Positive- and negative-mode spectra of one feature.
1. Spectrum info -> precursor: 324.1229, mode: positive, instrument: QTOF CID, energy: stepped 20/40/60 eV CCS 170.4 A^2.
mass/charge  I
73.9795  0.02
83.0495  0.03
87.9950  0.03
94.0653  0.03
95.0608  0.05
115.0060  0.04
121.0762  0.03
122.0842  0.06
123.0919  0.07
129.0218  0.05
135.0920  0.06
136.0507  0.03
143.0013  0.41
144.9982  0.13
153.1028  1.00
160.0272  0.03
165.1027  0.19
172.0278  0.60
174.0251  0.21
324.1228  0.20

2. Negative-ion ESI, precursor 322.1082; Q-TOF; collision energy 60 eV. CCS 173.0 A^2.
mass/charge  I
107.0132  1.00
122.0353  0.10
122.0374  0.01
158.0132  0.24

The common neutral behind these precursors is 323.1156 from 324.1229 as [M+H]+; 323.1155 from 322.1082 as [M-H]-.
Give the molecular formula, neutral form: C14H18ClN5O2. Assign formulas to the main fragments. from the [M-H]- precursor, 158.0132 C5H5ClN3O-; 122.0353 C5H4N3O-. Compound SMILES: COc1ncc(Cl)c(NCC2CCOC2c2ccnn2C)n1.
